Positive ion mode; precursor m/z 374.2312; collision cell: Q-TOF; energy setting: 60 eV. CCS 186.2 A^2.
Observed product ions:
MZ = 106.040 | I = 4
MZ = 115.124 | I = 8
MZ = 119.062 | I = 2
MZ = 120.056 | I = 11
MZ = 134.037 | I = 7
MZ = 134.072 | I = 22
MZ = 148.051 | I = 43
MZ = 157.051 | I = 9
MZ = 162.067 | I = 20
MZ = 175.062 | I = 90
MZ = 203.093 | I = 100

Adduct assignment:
[M+H]+
What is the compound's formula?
C18H27N7O2
Write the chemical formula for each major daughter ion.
203.093 C10H11N4O+, 175.062 C8H7N4O+, 162.067 C8H8N3O+, 148.051 C7H6N3O+, 134.072 C7H8N3+
List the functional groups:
amide, tertiary amine, piperazine, pyrazole
Give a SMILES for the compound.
CCN1CCN(C(=O)CNC(=O)c2cn(C)nc2-c2cnn(CC)c2)CC1
Best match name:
1'-ethyl-N-[2-(4-ethylpiperazin-1-yl)-2-oxoethyl]-1-methyl-1H,1'H-[3,4'-bipyrazole]-4-carboxamide
